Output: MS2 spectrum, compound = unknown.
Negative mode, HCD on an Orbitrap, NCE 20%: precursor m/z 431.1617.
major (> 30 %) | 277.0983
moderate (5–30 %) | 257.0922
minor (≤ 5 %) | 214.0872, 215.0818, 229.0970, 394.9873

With [M+HCOO]- as the ion type, we get M = 431.1617 - 44.9982 = 386.1635.
Candidates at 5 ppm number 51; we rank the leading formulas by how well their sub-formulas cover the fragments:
C17H22N8OS -0.6 ppm, 98%
C11H21F3N8O4 -0.7 ppm, 98%
C21H23FN2O4 -1.8 ppm, 98%
C14H20F2N8O3 +2.2 ppm, 98%
C19H23ClN6O +3.4 ppm, 98%
On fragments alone C21H23FN2O4 and C17H22N8OS are a draw. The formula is C21H23FN2O4 (-1.8 ppm, RDBE 11).
Taking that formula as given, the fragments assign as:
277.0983 C17H13N2O2-, loss of C5H11FO4
257.0922 C14H13N2O3-, loss of C8H11FO3
Rough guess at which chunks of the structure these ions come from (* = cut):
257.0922 *CC(=O)C(C)NC(=O)C(Cc1ccccc1)NC(*)=O
ID: C(c1ccccc1)C(NC(=O)OCc1ccccc1)C(=O)NC(C)C(=O)CF  FORMULA: C21H23FN2O4
WARNING: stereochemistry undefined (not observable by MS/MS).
